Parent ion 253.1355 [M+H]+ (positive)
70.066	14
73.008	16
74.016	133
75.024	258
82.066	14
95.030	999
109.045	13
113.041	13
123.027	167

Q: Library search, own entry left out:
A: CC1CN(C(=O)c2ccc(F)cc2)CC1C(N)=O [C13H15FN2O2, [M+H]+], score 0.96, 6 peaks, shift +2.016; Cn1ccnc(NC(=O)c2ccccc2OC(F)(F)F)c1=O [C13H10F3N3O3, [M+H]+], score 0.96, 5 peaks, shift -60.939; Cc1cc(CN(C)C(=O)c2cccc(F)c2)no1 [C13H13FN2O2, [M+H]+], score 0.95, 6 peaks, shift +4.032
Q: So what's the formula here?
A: C13H17FN2O2
Q: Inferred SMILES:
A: c1c(F)cccc1C(=O)NCC1CN(C)CCO1
Q: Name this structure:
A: 3-fluoro-N-[(4-methylmorpholin-2-yl)methyl]benzamide
Q: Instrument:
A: Bruker timsTOF Pro 2
Q: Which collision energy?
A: 60 eV
Q: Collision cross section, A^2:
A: 164.2
